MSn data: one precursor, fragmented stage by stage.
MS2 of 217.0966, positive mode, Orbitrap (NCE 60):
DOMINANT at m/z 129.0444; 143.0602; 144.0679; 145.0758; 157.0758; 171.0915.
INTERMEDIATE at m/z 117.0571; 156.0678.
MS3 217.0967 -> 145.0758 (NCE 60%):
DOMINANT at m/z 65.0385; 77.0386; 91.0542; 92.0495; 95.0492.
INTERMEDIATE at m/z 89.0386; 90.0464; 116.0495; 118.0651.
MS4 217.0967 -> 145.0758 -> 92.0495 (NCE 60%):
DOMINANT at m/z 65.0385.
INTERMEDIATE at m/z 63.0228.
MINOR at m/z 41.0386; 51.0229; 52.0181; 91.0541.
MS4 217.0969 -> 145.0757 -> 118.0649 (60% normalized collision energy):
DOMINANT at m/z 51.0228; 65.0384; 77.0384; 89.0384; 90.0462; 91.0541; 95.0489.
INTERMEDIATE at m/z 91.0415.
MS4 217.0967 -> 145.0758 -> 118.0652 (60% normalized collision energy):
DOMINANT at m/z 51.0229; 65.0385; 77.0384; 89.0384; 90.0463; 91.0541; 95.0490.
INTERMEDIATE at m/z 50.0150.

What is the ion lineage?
C12H13N2O2+ -(C3H4O2)-> C9H9N2+ -(C3H3N)-> C6H6N+
C12H13N2O2+ -(C3H4O2)-> C9H9N2+ -(CHN)-> C8H8N+
C12H13N2O2+ -(C3H4O2)-> C9H9N2+ -(CHN)-> C8H8N+
{"adduct": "[M+H]+", "formula": "C12H12N2O2", "smiles": "c12ccccc1ncc(CC(C)C(=O)O)n2"}
